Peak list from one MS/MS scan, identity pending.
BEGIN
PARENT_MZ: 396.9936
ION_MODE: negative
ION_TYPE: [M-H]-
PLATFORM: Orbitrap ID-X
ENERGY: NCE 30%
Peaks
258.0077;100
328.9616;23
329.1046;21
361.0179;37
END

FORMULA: C15H12Cl2N4O3S
SMILES: COCc1nnc(NC(=O)c2c(-c3c(Cl)cccc3Cl)noc2C)s1
